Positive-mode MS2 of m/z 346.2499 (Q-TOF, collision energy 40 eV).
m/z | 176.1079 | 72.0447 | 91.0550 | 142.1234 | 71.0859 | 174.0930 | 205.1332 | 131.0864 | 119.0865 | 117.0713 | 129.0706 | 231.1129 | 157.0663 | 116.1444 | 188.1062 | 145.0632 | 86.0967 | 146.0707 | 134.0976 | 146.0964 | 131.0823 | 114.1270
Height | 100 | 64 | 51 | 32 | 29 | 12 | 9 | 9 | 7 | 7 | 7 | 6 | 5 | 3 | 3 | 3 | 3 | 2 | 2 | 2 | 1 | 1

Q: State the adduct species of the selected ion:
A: [M+H]+
Q: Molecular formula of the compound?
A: C20H31N3O2
Q: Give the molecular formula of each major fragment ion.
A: 176.1079 C11H14NO+; 91.0550 C7H7+; 72.0447 C3H6NO+
Q: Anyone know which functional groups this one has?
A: lactam, urea, benzene ring
Q: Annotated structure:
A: CCC(CC)N(CC)C(=O)NCC1CC(=O)N(C)C1c1ccccc1
Q: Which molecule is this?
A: 3-ethyl-1-{[(2R,3S)-1-methyl-5-oxo-2-phenylpyrrolidin-3-yl]methyl}-3-(pentan-3-yl)urea
